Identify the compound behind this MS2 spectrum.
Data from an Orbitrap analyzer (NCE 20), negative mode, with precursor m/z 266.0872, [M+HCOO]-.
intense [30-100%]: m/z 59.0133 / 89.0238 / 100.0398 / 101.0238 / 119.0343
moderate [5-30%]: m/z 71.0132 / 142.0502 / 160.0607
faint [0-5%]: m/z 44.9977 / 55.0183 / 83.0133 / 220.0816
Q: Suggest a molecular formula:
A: C8H15NO6
Q: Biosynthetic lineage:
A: Carbohydrates; Aminosugars and aminoglycosides; Aminosugars
Q: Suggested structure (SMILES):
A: CC(=O)NC(C=O)C(O)C(O)C(O)CO
Q: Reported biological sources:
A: Phaseolus vulgaris, Homo sapiens
